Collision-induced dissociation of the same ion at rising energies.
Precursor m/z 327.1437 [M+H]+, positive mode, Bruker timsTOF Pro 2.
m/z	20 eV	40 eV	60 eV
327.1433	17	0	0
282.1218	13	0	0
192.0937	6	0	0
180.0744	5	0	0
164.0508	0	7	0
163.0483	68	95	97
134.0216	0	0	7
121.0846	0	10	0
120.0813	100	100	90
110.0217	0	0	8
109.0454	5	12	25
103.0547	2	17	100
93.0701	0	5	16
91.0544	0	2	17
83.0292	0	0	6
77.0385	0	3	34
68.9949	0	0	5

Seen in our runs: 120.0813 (C8H10N+) tops the low-energy scan, 103.0547 (C8H7+) tops the high-energy scan.
Which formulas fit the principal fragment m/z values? 282.1218 C14H15F3N3+; 163.0483 C6H6F3N2+; 120.0813 C8H10N+; 103.0547 C8H7+; 93.0701 C7H9+; 91.0544 C7H7+; 77.0385 C6H5+. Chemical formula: C15H17F3N4O. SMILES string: Cn1cc(CNC(=O)C(N)Cc2ccccc2)c(C(F)(F)F)n1.
